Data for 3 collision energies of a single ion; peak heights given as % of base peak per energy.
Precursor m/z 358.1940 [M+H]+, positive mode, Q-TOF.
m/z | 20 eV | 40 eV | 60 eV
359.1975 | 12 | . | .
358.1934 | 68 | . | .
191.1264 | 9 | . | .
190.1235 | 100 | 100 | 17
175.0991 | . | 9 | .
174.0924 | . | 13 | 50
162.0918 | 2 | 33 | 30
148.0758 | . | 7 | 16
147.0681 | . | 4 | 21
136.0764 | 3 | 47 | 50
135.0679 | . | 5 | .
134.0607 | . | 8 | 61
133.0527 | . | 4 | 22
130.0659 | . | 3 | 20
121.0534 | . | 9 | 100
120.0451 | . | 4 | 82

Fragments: 162.0918 C10H12NO+, 148.0758 C9H10NO+, 147.0681 C9H9NO+, 133.0527 C8H7NO+
Formula: C20H24FN3O2
Smiles: COc1ccccc1N1CCC(NC(C(N)=O)c2ccc(F)cc2)CC1
